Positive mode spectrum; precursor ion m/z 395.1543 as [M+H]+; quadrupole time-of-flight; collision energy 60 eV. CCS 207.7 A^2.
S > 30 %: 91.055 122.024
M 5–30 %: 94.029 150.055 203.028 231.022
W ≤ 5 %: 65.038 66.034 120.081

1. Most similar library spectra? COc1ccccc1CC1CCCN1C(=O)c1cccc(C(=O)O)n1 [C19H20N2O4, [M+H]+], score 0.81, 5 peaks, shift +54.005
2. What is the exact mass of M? 394.1463
3. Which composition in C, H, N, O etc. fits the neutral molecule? C21H22N4O2S
4. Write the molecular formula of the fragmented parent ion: C21H23N4O2S+
5. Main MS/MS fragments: 231.022 C11H7N2O2S+, 150.055 C8H8NO2+, 122.024 C6H4NO2+, 94.029 C5H4NO+, 91.055 C7H7+
6. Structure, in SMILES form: CCOc1ccc(C(=O)Nc2nc3c(s2)CN(Cc2ccccc2)CC3)cn1
